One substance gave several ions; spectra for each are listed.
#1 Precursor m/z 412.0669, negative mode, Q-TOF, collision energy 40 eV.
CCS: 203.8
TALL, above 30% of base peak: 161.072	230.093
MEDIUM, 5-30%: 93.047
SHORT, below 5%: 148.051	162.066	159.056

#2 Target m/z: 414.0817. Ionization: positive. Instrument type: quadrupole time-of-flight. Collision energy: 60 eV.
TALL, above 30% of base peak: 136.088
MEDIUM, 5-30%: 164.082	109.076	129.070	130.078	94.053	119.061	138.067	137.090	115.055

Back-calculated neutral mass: 413.0742 from 412.0669 as [M-H]-, 413.0744 from 414.0817 as [M+H]+.
Give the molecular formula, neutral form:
C20H20BrN3O2
Which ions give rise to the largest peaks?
from the [M+H]+ precursor, 164.082 C8H10N3O+; 136.088 C7H10N3+; 130.078 C10H10+; 129.070 C10H9+; 94.053 C5H6N2+
Q: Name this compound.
2-cyclopropaneamido-N-[(1r,3r)-3-(4-bromophenyl)cyclobutyl]pyridine-4-carboxamide
SMILES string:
O=C(NC1CC(c2ccc(Br)cc2)C1)c1ccnc(NC(=O)C2CC2)c1
